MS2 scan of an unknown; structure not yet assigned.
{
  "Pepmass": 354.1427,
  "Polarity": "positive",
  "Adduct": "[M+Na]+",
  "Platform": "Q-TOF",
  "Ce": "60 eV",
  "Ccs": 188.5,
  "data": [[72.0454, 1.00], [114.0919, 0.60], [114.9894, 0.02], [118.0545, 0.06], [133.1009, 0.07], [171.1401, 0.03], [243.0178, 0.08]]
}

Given [M+Na]+, one obtains M = 354.1427 - 22.9892 = 331.1535 Da.
Exam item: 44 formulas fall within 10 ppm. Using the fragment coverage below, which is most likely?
C17H21N3O4 +0.8 ppm, 96%
C14H22FN3O5 -2.6 ppm, 96%
C15H26NO5P -4.2 ppm, 96%
C16H26ClNO4 -4.7 ppm, 96%
Both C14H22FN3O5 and C17H21N3O4 rationalize the MS/MS pattern to the same extent, and the correct formula is C17H21N3O4 (+0.8 ppm, RDBE 9).
Formulas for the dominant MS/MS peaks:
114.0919 C6H12NO+, loss of C11H9N2NaO3
72.0454 C3H6NO+, loss of C14H15N2NaO3
Cleaved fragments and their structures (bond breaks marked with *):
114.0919 *CCC(*)C(=O)N(C)C
72.0454 *C(=O)N(C)C
Best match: COc1cc(C)cc(-c2noc(C3CCC(C(=O)N(C)C)O3)n2)c1 [C17H21N3O4]
